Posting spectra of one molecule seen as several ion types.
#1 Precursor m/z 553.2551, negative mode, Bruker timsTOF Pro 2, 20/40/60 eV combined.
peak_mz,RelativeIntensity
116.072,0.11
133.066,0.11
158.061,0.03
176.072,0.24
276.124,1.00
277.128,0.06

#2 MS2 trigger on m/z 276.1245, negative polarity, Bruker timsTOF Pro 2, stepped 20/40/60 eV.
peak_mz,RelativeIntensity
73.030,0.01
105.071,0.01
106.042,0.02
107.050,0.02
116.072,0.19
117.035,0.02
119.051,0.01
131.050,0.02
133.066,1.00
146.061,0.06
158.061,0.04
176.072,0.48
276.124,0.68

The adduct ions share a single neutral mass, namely 277.1312 from 553.2551 as [2M-H]-; 277.1318 from 276.1245 as [M-H]-.
{"formula": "C15H19NO4", "fragments": "from the [M-H]- precursor, 176.072 C10H10NO2-; 158.061 C10H8NO-; 146.061 C9H8NO-; 133.066 C9H9O-; 116.072 C5H10NO2-", "smiles": "CC(NC(=O)C1COc2ccccc2C1)C(C)C(=O)O"}
